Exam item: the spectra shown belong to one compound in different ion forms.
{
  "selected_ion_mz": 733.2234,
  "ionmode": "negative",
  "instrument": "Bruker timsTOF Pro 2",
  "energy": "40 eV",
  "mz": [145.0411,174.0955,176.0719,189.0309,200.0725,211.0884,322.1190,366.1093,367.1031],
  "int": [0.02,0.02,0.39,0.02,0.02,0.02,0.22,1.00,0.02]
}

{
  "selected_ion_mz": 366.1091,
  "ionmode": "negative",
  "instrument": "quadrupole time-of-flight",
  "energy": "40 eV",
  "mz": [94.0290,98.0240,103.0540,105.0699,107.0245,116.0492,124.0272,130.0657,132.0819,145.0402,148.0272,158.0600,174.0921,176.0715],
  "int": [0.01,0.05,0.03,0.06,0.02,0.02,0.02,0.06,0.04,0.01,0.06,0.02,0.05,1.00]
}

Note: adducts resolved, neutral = 367.1153 from 733.2234 as [2M-H]-, 367.1164 from 366.1091 as [M-H]-.
{"formula": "C19H17N3O5", "fragments": "from the [2M-H]- precursor, 366.1093 C19H16N3O5-, 322.1190 C18H16N3O3-, 176.0719 C10H10NO2-", "smiles": "O=C(O)C1Cc2ccccc2CN1C(=O)CCc1nc(-c2ccco2)no1"}
